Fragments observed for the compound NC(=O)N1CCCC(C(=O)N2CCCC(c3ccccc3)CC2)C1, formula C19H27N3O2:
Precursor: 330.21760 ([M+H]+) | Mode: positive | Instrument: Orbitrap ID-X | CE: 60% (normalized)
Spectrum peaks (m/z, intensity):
30-100% | 91.05409 [C7H7+] 117.06980 [C9H9+]
5-30% | 58.06507 [C3H8N+] 81.06969 [C6H9+] 84.08066 [C5H10N+] 105.06979 [C8H9+] 129.06975 [C10H9+] 131.08545 [C10H11+] 146.09633 [C10H12N+] 157.10106 [C12H13+] 188.14339 [C13H18N+] 202.12263 [C13H16NO+]
